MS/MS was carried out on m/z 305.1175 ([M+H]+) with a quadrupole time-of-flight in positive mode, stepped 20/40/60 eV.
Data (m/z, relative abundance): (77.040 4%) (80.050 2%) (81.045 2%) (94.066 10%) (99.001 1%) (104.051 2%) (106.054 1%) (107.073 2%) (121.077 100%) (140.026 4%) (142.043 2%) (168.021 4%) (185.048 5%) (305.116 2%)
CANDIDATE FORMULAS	C11H18FN4O3P (+0.6 ppm), C20H16O3 (+0.9 ppm), C12H20N2O5S (+3.1 ppm), C15H17ClN4O (+3.7 ppm), C13H21O6P (+8.7 ppm); 50 CHNOPSFCl formulas within 10 ppm
FORMULA	C15H17ClN4O
NAME	2-chloro-5-(methylamino)-N-(4,5,6,7-tetrahydro-1H-indazol-7-yl)benzamide
SMILES	CNc1ccc(Cl)c(C(=O)NC2CCCc3cn[nH]c32)c1
